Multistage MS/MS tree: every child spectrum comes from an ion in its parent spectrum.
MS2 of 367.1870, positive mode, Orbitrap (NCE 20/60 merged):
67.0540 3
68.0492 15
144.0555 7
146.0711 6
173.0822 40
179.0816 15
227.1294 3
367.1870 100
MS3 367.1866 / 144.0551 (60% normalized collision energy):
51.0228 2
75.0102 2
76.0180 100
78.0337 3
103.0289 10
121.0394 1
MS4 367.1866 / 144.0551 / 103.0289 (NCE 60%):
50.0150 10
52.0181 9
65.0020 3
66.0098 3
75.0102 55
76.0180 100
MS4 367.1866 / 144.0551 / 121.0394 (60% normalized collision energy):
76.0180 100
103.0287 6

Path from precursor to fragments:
C19H23N6O2+, minus C11H17N3O2 gives C8H6N3+, minus C2H3N gives C6H3N2+
- What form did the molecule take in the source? [M+H]+
- Formula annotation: C19H22N6O2
- Suggested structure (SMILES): Cc1nc(N2CCC(N3CC(=O)N(C4CC4)C3=O)CC2)c2ccncc2n1
